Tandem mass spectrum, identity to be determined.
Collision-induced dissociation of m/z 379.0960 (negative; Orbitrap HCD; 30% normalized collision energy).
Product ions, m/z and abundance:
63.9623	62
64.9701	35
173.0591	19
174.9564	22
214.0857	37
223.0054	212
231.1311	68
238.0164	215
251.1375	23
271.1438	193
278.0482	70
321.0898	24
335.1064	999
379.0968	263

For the [M-H]- case the neutral comes to 379.0960 + 1.0073 = 380.1033 Da.
5 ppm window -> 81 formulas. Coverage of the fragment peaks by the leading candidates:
C11H21N6O5PS +0.3 ppm, 86%
C12H20F4N2O5S +1.0 ppm, 79%
C10H23ClFN4O6P +1.3 ppm, 89%
C10H17FN8O5S +1.6 ppm, 78%
C15H19F3N2O4S +4.0 ppm, 100%
C15H19F3N2O4S explains m/z 63.9623 as O2S-, a fragment for which C10H23ClFN4O6P has no subformula.
Fragment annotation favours C15H19F3N2O4S, with a +4.0 ppm error and RDBE of 6.
Key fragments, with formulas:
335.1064 C14H18F3N2O2S-, loss of carbon dioxide (CO2)
238.0164 C8H7F3NO2S-, loss of C7H11NO2
223.0054 C8H6F3O2S-, loss of C7H12N2O2
64.9701 HO2S-, loss of C15H17F3N2O2
63.9623 O2S-, loss of C15H18F3N2O2
Structure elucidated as Cc1cc(C(F)(F)F)ccc1S(=O)(=O)NC1CCN(CC(=O)O)CC1; its formula is C15H19F3N2O4S.
